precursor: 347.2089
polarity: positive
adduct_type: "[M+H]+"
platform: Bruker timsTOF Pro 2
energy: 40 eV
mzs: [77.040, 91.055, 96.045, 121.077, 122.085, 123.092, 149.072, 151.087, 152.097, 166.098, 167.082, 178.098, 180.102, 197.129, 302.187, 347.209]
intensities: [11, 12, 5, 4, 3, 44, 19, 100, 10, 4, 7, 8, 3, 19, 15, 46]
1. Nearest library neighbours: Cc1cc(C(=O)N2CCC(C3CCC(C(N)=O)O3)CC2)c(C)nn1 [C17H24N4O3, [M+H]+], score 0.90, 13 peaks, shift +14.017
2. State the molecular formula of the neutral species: C18H26N4O3
3. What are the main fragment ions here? 302.187 C17H24N3O2+, 197.129 C10H17N2O2+, 151.087 C8H11N2O+, 149.072 C8H9N2O+, 123.092 C7H11N2+
4. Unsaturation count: 8
5. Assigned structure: CCc1cc(C(=O)N2CCC(C3CCC(C(N)=O)O3)CC2)c(C)nn1
